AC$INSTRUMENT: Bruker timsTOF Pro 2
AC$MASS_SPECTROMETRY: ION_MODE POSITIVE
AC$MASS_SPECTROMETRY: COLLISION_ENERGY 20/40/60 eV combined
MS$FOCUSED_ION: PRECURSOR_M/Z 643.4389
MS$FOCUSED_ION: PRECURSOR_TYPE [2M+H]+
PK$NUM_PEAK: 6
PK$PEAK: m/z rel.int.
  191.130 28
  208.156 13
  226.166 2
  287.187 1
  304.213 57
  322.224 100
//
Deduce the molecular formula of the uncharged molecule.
C16H27N5O2
Assign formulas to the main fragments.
322.224 C16H28N5O2+; 304.213 C16H26N5O+; 191.130 C10H15N4+
Substructures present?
amide; alcohol
Top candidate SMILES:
C1(O)CC(c2nnc(N(C)C)[nH]2)CC1CNC(=O)C1CC(C)C1
